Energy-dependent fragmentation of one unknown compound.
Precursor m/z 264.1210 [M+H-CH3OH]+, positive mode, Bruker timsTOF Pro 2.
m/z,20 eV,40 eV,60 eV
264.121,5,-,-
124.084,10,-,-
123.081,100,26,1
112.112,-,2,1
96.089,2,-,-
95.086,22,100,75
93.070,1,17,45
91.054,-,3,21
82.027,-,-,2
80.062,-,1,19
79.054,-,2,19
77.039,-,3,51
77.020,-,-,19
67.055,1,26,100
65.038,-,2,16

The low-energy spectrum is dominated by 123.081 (C8H11O+), the high-energy spectrum by 67.055 (C5H7+).
{"fragments": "123.081 C8H11O+, 95.086 C7H11+, 93.070 C7H9+, 91.054 C7H7+, 80.062 C6H8+, 79.054 C6H7+, 77.039 C6H5+, 77.020 C3H3F2+", "formula": "C13H20F3NO3", "smiles": "COC(=O)C1CCCCCC1NC(=O)CCC(F)(F)F", "name": "methyl 2-(4,4,4-trifluorobutanamido)cycloheptane-1-carboxylate"}
